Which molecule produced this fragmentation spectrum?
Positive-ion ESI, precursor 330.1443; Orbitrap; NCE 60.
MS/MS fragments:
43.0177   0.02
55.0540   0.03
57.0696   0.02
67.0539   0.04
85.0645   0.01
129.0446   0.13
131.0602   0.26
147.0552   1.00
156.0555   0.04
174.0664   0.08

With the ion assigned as [M+H]+, the free molecule has mass 330.1443 - 1.0073 = 329.1370.
22 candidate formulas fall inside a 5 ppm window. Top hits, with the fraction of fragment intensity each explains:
C15H21F2N3OS -1.0 ppm, 98%
C11H20N7O3P +1.5 ppm, 98%
C17H19N3O4 -1.6 ppm, 100%
C10H16FN9O3 +3.1 ppm, 98%
C10H19N9O2S -3.7 ppm, 98%
Tie-break: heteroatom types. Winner C17H19N3O4 (-1.6 ppm, RDBE 10); runner-up C11H20N7O3P needs more element kinds.
MS2 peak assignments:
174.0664 C9H8N3O+, loss of C8H12O3
156.0555 C9H6N3+, loss of C8H14O4
131.0602 C8H7N2+, loss of C9H13NO4
129.0446 C8H5N2+, loss of C9H15NO4
67.0539 C5H7+, loss of C12H13N3O4
55.0540 C4H7+, loss of C13H13N3O4
Assign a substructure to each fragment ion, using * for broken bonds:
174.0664 *N(*)C(=O)c1nccc2cccnc12
131.0602 *c1nccc2cccnc12
129.0446 *c1nccc2cccnc12
Confirmed: O=C(O)CCN(C(=O)c1nccc2cccnc12)C1CCOCC1 (C17H19N3O4).
